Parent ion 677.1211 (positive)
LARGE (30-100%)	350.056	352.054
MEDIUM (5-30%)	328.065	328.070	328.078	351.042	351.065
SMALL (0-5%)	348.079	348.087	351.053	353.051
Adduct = [2M+Na]+
Neutral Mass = 327.0662
Formula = C18H14ClNO3
Smiles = Cc1ccc2c(=O)cc(C(=O)Nc3ccc(Cl)cc3)oc2c1C
Name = N-(4-chlorophenyl)-7,8-dimethyl-4-oxo-4H-chromene-2-carboxamide
Instrument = Bruker timsTOF Pro 2
Collision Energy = 40 eV
Ccs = 256.9
